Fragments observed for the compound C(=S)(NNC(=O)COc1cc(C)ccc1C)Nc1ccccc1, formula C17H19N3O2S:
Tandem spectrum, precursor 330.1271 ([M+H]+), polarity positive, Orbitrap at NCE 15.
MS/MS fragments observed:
m/z & RA \\
73.0395 & 49 \\
94.0650 & 12 \\
123.0804 & 10 \\
163.0754 & 12 \\
177.1024 & 49 \\
195.1129 & 100 \\
237.0694 & 12 \\
330.1281 & 26 \\
